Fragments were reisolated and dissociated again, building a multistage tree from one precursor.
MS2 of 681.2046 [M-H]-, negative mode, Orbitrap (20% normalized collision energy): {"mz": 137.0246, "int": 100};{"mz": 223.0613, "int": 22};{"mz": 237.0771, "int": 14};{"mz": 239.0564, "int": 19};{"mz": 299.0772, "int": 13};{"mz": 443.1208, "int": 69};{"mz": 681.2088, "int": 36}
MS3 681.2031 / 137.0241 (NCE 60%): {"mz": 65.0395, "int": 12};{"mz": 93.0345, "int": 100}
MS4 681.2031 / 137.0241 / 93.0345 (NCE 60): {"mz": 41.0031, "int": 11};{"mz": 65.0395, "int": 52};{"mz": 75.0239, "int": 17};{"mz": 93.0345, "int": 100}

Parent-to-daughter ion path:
C31H37O17-, minus C24H32O14 gives C7H5O3-, minus CO2 gives C6H5O-
Formula	C31H38O17
Smiles	c1(OC)cc(C=CC(=O)OC2C(O)C(CO)OC2(CO)OC2OC(COC(=O)c3ccc(O)cc3)C(O)C(O)C2O)cc(OC)c1OC
Name	Tenuifoliside A
